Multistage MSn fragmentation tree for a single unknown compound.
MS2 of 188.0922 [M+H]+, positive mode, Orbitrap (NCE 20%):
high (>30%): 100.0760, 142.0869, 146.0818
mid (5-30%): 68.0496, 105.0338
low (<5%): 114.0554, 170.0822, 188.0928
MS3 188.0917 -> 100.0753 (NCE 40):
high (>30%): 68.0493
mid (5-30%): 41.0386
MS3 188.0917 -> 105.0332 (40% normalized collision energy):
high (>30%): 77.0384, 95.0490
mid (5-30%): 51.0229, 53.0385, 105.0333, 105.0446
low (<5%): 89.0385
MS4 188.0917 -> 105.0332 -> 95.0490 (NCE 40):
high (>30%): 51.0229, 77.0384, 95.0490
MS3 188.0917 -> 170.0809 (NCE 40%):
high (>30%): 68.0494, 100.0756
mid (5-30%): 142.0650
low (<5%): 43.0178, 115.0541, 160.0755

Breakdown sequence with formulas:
C8H14NO4+ -(C3H4O3)-> C5H10NO+
C8H14NO4+ -(H2O)-> C8H12NO3+
Elemental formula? C8H13NO4. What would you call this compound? (2R,4S)-1-acetyl-4-methoxypyrrolidine-2-carboxylic acid. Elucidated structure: O=C(C)N1CC(OC)CC1C(=O)O.
